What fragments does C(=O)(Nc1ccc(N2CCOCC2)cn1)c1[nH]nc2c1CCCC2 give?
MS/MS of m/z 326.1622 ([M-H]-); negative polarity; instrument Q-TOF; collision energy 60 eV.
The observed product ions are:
93.046 : 36 (C5H5N2-)
107.049 : 11
118.041 : 28 (C6H4N3-)
119.061 : 44 (C7H7N2-)
120.057 : 65 (C6H6N3-)
121.077 : 100 (C7H9N2-)
131.048 : 11
132.056 : 33 (C7H6N3-)
